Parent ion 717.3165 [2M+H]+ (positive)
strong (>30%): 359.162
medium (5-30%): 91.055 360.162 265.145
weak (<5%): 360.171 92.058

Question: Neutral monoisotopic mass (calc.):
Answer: 358.1542
Question: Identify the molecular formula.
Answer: C20H18N6O
Question: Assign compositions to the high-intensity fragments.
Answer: 359.162 C20H19N6O+; 91.055 C7H7+
Question: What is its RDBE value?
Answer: 15
Question: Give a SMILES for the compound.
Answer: c1c(NC(=O)c2cnn(Cc3ccccc3)c2)cccc1-c1nncn1C
Question: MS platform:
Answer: Bruker timsTOF Pro 2
Question: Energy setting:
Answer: 60 eV
Question: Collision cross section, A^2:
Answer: 267.0
